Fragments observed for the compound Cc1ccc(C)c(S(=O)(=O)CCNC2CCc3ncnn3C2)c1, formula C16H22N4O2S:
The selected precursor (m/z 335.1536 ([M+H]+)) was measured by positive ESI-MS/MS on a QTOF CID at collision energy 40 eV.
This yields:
mz,intensity,formula
68.0495,7,C4H6N+
80.0495,5,
82.0652,12,C5H8N+
96.0558,24,C4H6N3+
105.0701,10,C8H9+
122.0716,100,C6H8N3+
153.0376,5,C8H9OS+
252.1057,20,C13H18NO2S+
CCS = 177.1
